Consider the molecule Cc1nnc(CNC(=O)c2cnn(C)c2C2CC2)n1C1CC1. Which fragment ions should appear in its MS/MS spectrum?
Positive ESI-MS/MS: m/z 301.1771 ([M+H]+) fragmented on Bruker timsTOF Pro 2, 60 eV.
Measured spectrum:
# major [30-100%]
80.050	94.066	105.046 [C6H5N2+]	121.077 [C7H9N2+]
# moderate [5-30%]
77.039	92.050 [C6H6N+]	93.045 [C5H5N2+]	93.058 [C6H7N+]	149.072 [C8H9N2O+]
# minor [0-5%]
104.050 [C7H6N+]	119.061 [C7H7N2+]
